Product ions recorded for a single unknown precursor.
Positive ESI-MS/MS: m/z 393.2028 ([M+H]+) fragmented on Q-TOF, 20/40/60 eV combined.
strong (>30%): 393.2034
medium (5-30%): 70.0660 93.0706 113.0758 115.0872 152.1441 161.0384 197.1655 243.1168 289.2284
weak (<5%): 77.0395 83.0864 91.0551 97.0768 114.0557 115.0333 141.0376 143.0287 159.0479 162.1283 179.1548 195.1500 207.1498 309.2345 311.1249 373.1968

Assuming [M+H]+, what neutral mass results? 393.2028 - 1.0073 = 392.1955 Da.
Exam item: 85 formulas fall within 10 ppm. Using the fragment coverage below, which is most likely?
C13H28N8O4S +0.3 ppm, 77%
C16H24F4N6O +1.9 ppm, 76%
C18H30F2N2O3S +2.6 ppm, 84%
C18H33FN2O2S2 -3.1 ppm, 78%
The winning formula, C18H30F2N2O3S, shows a +2.6 ppm deviation and RDBE 4.
The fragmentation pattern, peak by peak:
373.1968 C18H30FN2O3S+, loss of hydrogen fluoride (FH)
197.1655 C11H21N2O+, loss of C7H10F2O2S
152.1441 C10H18N+, loss of C8H13F2NO3S
115.0872 C5H11N2O+, loss of C13H20F2O2S
113.0758 C7H10F+, loss of C11H21FN2O3S
70.0660 C4H8N+, loss of C14H23F2NO3S
Fragments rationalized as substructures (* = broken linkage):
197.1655 *NC1CCCN(C2CCCCC2)C1=O
115.0872 *NC1CCCN(*)C1=O
We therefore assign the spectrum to O=C1C(NS(=O)(=O)CC2CCCCC2(F)F)CCCN1C1CCCCC1, a compound of formula C18H30F2N2O3S.
